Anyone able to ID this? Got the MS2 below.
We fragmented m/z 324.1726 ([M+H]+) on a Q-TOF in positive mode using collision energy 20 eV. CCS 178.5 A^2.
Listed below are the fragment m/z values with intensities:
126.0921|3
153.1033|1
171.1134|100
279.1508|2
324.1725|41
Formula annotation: C16H22FN3O3. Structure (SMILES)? Cc1ccc(NC(=O)C(C)N2CCCC(O)(C(N)=O)C2)c(F)c1.
